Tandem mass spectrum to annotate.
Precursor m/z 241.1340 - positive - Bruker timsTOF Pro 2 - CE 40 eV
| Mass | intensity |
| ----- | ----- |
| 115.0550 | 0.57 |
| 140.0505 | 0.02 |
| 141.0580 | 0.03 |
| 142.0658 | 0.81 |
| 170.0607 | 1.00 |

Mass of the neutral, [M+H]+ basis: 241.1340 - 1.0073 = 240.1267 Da
10 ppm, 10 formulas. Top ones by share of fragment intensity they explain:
C7H18ClFN6 +0.7 ppm, 41%
C15H16N2O +1.9 ppm, 99%
C7H20N4O3S +4.6 ppm, 1%
C13H21O2P -5.0 ppm, 0%
C8H13FN8 +8.3 ppm, 34%
Best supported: C15H16N2O, mass error +1.9 ppm, RDBE 9.
What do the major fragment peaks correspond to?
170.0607 C11H8NO+, loss of pyrrolidine (C4H9N)
142.0658 C10H8N+, loss of C5H9NO
Substructure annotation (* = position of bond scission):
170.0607 *C(=O)c1cccc2ccc(C)nc12
142.0658 *c1cccc2ccc(C)nc12
The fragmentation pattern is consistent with Cc1ccc2cccc(C(=O)N3CCCC3)c2n1, formula C15H16N2O.
